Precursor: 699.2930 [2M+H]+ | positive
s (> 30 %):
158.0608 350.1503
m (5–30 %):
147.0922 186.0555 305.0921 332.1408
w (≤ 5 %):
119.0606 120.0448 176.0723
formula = C20H19N3O3
smiles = CCNC(=O)c1cccc(NC(=O)c2ccc3cc(OC)ccc3n2)c1
instrument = Bruker timsTOF Pro 2
collision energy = 20/40/60 eV combined
ccs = 259.6
